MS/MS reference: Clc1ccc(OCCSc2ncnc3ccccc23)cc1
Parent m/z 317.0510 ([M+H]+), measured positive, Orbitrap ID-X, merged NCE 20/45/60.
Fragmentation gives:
Dominant (over 30%): [162.025 163.032 317.051]
Intermediate (5 to 30%): [91.054 118.052 127.031 129.045]
Minor (up to 5%): [104.049 120.057 139.006 155.026 189.048]
